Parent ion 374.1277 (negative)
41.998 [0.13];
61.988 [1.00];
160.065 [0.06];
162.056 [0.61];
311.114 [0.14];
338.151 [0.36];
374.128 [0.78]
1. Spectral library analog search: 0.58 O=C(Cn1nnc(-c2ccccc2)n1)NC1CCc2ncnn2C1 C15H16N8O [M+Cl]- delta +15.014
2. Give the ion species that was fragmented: [M+Cl]-
3. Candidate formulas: C19H21N3O3 (0.0 ppm), C7H21F4N9S (+1.8 ppm), C13H27Cl2N5O (-2.9 ppm), C14H30ClN3S2 (+3.9 ppm); 22 CHNOPSFCl formulas within 5 ppm
4. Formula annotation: C19H21N3O3
5. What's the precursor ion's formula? C19H21ClN3O3-
6. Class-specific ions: 41.998 = cyanate
7. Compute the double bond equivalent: 11
8. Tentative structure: CN1C(=O)CCc2cc(NC(=O)NCC(O)c3ccccc3)ccc21
9. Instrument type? Orbitrap ID-X
10. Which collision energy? merged NCE 15/20/60
